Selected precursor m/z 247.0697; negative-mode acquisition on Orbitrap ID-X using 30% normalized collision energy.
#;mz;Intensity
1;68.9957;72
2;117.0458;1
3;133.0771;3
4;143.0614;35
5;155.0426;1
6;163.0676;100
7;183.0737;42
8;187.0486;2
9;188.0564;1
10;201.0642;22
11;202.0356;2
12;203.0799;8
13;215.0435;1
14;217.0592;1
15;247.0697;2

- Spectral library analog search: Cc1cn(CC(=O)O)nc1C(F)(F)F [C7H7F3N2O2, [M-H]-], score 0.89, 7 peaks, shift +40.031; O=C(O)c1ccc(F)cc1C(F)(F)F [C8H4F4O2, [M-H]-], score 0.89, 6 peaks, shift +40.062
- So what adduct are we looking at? [M-H]-
- Empirical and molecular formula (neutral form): C10H11F3N2O2
- Precursor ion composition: C10H10F3N2O2-
- Assign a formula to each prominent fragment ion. 183.0737 C9H9F2N2-, 163.0676 C9H8FN2-, 68.9957 CF3-
- Resolved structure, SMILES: O=C(O)Cn1nc(C(F)(F)F)c2c1CCCC2
